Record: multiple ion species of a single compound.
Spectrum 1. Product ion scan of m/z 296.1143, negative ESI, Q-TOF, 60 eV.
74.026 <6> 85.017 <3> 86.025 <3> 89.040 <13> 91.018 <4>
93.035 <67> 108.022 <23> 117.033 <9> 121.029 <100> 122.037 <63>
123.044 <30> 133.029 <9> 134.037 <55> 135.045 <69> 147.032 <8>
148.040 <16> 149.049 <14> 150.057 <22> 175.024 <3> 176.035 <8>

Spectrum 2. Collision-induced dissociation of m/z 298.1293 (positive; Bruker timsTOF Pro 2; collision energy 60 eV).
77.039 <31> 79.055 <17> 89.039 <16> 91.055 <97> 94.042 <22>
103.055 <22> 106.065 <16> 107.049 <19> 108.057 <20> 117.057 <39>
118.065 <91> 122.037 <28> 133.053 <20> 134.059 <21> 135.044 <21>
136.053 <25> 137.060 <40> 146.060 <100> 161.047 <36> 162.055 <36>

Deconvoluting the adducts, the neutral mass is 297.1216 from 296.1143 as [M-H]-; 297.1220 from 298.1293 as [M+H]+.
Neutral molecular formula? C14H19NO6
Major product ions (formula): from the [M+H]+ precursor, 146.060 C9H8NO+, 137.060 C8H9O2+, 118.065 C8H8N+, 117.057 C8H7N+, 91.055 C7H7+
What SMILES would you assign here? CCOCC(=O)NC(Cc1ccc(O)c(OC)c1)C(=O)O
